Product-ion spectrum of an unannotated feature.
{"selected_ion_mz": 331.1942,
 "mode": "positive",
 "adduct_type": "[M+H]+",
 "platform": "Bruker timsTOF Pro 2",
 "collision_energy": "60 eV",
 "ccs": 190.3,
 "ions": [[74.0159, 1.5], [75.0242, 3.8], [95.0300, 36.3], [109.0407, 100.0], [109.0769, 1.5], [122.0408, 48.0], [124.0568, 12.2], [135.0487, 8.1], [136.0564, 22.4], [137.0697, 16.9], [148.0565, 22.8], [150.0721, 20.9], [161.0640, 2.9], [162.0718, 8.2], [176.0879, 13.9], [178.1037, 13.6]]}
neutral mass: 330.1856
formula: C18H23FN4O
groups: amide, aniline nitrogen, benzene ring, piperidine, pyrazole, aryl fluoride
smiles: CCn1nc(C)cc1C(=O)NC1CCCN(c2cccc(F)c2)C1
